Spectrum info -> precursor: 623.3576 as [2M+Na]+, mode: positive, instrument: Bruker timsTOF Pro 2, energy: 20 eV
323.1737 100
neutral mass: 300.1838
formula: C18H24N2O2
